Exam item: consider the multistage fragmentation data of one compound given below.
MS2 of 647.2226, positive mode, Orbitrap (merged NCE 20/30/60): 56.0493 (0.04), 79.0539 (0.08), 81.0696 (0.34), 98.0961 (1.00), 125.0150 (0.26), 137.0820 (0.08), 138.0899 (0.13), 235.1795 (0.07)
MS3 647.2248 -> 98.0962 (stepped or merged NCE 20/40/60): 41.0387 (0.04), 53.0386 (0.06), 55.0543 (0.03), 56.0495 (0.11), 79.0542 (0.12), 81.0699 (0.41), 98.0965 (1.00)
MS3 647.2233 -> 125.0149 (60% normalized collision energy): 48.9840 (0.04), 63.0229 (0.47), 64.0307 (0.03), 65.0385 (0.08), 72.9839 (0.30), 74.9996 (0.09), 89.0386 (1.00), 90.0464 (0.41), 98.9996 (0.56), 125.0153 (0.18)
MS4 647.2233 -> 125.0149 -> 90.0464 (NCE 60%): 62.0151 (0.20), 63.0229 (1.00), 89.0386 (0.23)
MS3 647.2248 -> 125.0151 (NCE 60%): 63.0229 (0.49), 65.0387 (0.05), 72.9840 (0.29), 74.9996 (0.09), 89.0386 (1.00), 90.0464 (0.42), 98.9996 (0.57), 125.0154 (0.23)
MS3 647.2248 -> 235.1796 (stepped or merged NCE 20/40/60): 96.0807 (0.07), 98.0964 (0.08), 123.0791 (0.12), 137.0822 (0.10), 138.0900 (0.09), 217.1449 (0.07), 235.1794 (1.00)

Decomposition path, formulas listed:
C30H40ClN6O4S2+ -(C24H28ClN5O4S2)-> C6H12N+
C30H40ClN6O4S2+ -(C23H34N6O4S2)-> C7H6Cl+ -(Cl)-> C7H6+
{"adduct": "[M+H]+", "formula": "C30H39ClN6O4S2", "smiles": "CNc1nccc(CN(C2CCC(N)CC2)S(=O)(=O)c2ccc(S(=O)(=O)N(Cc3ccc(Cl)cc3)C3CCCC3)cc2)n1", "name": "Deltasonamide 2"}
